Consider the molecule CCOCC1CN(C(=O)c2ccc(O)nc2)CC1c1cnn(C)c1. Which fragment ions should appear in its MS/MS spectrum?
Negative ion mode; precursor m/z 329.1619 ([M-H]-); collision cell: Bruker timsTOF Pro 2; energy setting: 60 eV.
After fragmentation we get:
M/Z, intensity, ion
93.0229, 999, 
119.0255, 175, C6H3N2O-
121.0177, 98, 
133.0409, 83, C7H5N2O-
149.0353, 77, C7H5N2O2-
161.0347, 22, C8H5N2O2-
175.0508, 20, C9H7N2O2-
